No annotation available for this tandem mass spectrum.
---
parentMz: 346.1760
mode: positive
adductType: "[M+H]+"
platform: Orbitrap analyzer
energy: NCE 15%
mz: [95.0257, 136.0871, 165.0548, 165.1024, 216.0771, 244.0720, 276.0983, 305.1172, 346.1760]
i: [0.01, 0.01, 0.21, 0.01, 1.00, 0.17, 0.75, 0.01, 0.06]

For [M+H]+ the neutral molecule weighs 346.1760 - 1.0073 = 345.1687.
Candidates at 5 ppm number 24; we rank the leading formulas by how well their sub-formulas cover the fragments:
C16H25F2N3OS +0.2 ppm, 99%
C18H23N3O4 -0.4 ppm, 99%
C15H27ClF3NO2 +1.4 ppm, 98%
C9H25FN7O4P -0.7 ppm, 89%
Coverage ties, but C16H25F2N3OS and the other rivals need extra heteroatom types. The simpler C18H23N3O4 is right (-0.4 ppm; RDBE 9).
Fragment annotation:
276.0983 C13H14N3O4+, loss of C5H10
244.0720 C12H10N3O3+, loss of C6H14O
216.0771 C11H10N3O2+, loss of C7H14O2
165.0548 C9H9O3+, loss of C9H15N3O
Matched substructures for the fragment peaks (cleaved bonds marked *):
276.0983 *n1nccc1C(=O)NC(C(=O)OC)c1cccc(O)c1
244.0720 *C(=O)C(NC(=O)c1ccnn1*)c1cccc(O)c1
216.0771 *C(NC(=O)c1ccnn1*)c1cccc(O)c1
165.0548 *C(C(=O)OC)c1cccc(O)c1
The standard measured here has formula C18H23N3O4 and structure CCC(CC)n1nccc1C(=O)NC(C(=O)OC)c1cccc(O)c1.
